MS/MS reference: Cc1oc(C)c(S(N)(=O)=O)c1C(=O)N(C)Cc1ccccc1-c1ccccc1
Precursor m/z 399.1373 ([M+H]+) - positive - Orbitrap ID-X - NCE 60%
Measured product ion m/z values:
202.017	6	C7H8NO4S+
187.006	6	C7H7O4S+
169.065	3
167.085	100	C13H11+
166.078	14	C13H10+
165.070	47	C13H9+
152.062	44	C12H8+
139.039	5
110.060	5
